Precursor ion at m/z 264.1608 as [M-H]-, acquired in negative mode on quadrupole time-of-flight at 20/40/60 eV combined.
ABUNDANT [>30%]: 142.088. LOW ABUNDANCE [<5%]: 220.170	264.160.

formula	C15H23NO3
smiles	O=C(CC1=CCCCC1)N1CCCCC1CC(=O)O
name	2-{1-[2-(cyclohex-1-en-1-yl)acetyl]piperidin-2-yl}acetic acid
